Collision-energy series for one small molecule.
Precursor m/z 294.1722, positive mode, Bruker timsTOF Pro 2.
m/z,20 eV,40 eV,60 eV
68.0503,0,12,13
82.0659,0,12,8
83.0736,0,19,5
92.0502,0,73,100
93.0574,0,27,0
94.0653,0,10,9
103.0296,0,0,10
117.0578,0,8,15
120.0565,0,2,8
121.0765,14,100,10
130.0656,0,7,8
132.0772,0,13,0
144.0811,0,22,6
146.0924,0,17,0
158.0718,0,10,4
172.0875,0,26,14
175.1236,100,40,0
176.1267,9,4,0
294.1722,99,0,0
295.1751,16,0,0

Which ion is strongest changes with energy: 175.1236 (C11H15N2+) at the low end, 92.0502 (C6H6N+) at the high end.
Q: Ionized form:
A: [M+H]+
Q: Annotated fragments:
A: 175.1236 C11H15N2+; 172.0875 C10H10N3+; 158.0718 C9H8N3+; 144.0811 C10H10N+; 121.0765 C7H9N2+; 117.0578 C8H7N+; 92.0502 C6H6N+; 83.0736 C5H9N+
Q: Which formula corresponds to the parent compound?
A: C17H19N5
Q: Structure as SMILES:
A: N#Cc1cccnc1NC1CCN(Cc2ccccn2)CC1
Q: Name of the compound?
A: 2-({1-[(pyridin-2-yl)methyl]piperidin-4-yl}amino)pyridine-3-carbonitrile
